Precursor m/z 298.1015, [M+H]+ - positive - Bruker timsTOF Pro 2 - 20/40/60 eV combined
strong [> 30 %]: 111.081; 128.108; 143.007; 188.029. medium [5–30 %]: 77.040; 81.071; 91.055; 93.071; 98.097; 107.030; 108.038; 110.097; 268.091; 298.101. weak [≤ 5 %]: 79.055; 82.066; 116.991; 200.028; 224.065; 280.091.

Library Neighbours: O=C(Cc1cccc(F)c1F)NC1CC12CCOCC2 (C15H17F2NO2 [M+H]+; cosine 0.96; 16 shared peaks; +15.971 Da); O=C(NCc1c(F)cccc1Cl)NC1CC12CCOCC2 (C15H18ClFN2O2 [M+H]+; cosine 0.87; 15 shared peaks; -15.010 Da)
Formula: C15H17ClFNO2
Neutral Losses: CH2O (formaldehyde) to 268.091
Smiles: O=C(Cc1cccc(Cl)c1F)NC1CC12CCOCC2
